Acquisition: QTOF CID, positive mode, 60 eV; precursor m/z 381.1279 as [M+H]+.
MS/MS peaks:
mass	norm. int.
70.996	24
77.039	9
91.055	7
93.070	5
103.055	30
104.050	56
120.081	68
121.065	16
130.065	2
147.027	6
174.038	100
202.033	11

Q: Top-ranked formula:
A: C21H20N2O3S
Q: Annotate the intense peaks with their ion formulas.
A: 174.038 C10H8NS+, 120.081 C8H10N+, 103.055 C8H7+
Q: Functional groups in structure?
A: ester; amide; methoxy; benzene ring; thiazole
Q: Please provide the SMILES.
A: COC(=O)C(Cc1ccccc1)NC(=O)Cc1csc(-c2ccccc2)n1
